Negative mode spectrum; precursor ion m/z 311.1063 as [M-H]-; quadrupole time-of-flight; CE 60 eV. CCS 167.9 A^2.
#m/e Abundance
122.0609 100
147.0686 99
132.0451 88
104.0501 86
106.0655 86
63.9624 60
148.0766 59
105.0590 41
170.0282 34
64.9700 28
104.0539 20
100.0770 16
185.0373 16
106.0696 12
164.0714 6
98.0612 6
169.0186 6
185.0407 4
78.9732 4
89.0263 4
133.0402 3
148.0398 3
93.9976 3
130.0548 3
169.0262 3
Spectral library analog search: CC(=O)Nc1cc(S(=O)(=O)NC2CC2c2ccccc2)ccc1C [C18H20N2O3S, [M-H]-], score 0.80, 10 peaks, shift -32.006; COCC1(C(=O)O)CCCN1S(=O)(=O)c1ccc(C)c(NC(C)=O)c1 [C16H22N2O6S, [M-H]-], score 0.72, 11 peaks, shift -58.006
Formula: C14H20N2O4S
Formula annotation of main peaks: 170.0282 C7H8NO2S-; 148.0766 C9H10NO-; 147.0686 C9H9NO-; 132.0451 C8H6NO-; 106.0655 C7H8N-; 105.0590 C7H7N-; 104.0501 C7H6N-; 63.9624 O2S-
Total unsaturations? 6
Which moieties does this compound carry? amide, alcohol, sulfonamide, benzene ring, pyrrolidine
Inferred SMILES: CC(=O)Nc1ccc(C)c(S(=O)(=O)N2CCCC2CO)c1
